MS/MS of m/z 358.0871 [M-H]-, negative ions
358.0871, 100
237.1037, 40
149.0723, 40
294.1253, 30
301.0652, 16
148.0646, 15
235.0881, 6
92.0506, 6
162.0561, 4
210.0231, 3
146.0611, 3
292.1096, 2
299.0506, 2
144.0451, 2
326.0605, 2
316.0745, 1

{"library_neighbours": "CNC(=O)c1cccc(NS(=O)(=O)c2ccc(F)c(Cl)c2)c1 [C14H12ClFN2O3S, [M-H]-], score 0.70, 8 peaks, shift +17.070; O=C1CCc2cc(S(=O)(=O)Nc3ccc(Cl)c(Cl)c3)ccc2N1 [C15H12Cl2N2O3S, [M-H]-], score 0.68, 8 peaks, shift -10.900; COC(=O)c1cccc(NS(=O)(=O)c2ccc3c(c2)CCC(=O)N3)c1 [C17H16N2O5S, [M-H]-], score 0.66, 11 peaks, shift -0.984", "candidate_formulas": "C17H17N3O4S (+1.1 ppm), C14H16ClF2N5O2 (-4.7 ppm), C18H18FN3S2 (+4.9 ppm), C12H23FNO6PS (-6.7 ppm), C10H18FN3O10 (-9.0 ppm); 102 CHNOPSFCl formulas within 10 ppm", "formula": "C17H17N3O4S", "fragments": "301.0652 C15H13N2O3S-; 210.0231 C9H8NO3S-; 149.0723 C8H9N2O-; 148.0646 C8H8N2O-; 146.0611 C9H8NO-; 92.0506 C6H6N-", "smiles": "CNC(=O)c1ccc(NS(=O)(=O)c2ccc3c(c2)CCC(=O)N3)cc1", "name": "N-methyl-4-(2-oxo-1,2,3,4-tetrahydroquinoline-6-sulfonamido)benzamide", "instrument": "Bruker timsTOF Pro 2", "collision_energy": "40 eV", "ccs": "190.0"}
